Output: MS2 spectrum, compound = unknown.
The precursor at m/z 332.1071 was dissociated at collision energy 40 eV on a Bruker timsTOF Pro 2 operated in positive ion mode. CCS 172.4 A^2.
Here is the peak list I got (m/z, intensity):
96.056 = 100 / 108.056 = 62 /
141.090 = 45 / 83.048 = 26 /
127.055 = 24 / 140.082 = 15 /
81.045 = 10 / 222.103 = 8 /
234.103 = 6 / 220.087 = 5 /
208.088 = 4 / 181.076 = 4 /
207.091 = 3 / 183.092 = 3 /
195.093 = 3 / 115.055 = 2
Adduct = [M+H]+
Formula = C16H17N3O3S
Smiles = COCCn1ccc(NS(=O)(=O)c2cccc3ccccc23)n1
